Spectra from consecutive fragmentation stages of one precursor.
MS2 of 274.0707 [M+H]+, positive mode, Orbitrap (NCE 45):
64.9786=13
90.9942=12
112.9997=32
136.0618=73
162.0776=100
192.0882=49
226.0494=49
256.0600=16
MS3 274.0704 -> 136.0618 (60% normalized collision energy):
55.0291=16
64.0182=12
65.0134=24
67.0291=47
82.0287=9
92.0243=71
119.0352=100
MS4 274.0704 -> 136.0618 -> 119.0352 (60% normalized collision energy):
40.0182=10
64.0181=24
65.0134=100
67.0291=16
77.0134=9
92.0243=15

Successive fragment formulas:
C8H13N5O4P+ -(C3H7O4P)-> C5H6N5+ -(H3N)-> C5H3N4+
Question: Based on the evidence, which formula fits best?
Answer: C8H12N5O4P
Question: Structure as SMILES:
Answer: n1(CCOCP(=O)(O)O)cnc2c(N)ncnc21
Question: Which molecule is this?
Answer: Adefovir
